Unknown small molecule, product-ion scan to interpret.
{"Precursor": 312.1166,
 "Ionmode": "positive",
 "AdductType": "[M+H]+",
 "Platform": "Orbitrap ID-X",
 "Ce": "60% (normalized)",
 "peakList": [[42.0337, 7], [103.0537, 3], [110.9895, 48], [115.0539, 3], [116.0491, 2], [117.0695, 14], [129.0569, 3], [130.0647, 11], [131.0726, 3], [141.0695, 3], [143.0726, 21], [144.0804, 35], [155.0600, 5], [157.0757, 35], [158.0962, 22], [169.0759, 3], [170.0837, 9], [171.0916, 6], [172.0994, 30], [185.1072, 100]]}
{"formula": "C17H17N3OS", "name": "N-{2-[4-(1-methyl-1H-pyrazol-5-yl)phenyl]ethyl}thiophene-3-carboxamide", "smiles": "Cn1nccc1-c1ccc(CCNC(=O)c2ccsc2)cc1"}
